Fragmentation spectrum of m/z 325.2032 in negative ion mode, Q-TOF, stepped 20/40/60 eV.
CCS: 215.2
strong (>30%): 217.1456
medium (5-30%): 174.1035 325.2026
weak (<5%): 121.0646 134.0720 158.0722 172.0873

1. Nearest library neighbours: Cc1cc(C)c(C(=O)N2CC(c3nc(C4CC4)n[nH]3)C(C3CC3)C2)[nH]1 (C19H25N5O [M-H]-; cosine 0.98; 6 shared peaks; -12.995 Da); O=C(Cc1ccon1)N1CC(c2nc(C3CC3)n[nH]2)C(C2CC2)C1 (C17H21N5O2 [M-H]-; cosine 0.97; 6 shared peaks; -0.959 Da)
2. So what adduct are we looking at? [M-H]-
3. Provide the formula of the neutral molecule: C19H26N4O
4. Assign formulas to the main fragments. 217.1456 C12H17N4-; 174.1035 C10H12N3-
5. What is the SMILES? O=C(C=C1CCCC1)N1CC(c2nc(C3CC3)n[nH]2)C(C2CC2)C1
